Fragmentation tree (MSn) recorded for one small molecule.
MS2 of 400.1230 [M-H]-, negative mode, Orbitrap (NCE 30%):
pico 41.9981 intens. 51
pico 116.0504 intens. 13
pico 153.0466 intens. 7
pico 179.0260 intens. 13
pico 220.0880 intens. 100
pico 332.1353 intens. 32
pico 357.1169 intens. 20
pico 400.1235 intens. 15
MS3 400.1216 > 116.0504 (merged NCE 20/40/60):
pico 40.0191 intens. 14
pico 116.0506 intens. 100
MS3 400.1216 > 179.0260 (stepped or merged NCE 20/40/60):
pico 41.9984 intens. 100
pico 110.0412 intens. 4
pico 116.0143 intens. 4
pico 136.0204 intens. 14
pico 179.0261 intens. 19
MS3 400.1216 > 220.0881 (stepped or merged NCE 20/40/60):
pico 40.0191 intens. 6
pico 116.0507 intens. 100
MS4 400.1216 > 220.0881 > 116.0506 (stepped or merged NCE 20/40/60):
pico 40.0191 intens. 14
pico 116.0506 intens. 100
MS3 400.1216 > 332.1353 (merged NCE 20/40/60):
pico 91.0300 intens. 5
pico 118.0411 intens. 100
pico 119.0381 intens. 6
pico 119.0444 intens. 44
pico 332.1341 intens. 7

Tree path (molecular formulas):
C22H15FN5O2- -(C14H11N3)-> C8H4FN2O2-
C22H15FN5O2- -(C8H5FN2O2)-> C14H10N3-
Formula	C22H16FN5O2
Smiles	NC(=O)c1cc(NC(=O)c2cn(-c3ccccc3)nc2-c2ccncc2)ccc1F
